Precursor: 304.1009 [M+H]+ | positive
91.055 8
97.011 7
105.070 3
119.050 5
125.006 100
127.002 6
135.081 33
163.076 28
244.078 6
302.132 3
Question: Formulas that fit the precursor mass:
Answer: C9H17N7OS2 (+0.1 ppm), C16H15ClFN3 (-0.8 ppm), C16H17NO3S (+2.3 ppm), C13H21NO3S2 (-8.8 ppm); 45 CHNOPSFCl formulas within 10 ppm
Question: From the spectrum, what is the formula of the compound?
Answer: C16H17NO3S
Question: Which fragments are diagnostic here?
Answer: 91.055 = benzyl/tropylium
Question: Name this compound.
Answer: methyl 2-(4-methylphenyl)-2-[(5-methylthiophen-2-yl)formamido]acetate
Question: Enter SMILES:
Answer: COC(=O)C(NC(=O)c1ccc(C)s1)c1ccc(C)cc1
Question: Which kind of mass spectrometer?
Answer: Bruker timsTOF Pro 2
Question: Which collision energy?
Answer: stepped 20/40/60 eV
Question: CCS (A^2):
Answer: 169.6
